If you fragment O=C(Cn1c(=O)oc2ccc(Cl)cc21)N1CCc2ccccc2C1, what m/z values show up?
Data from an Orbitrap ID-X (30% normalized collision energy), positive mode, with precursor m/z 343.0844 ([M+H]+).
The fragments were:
- m, 5-30%: 146.0957 / 343.0833
- s, >30%: 134.0960 / 182.0002
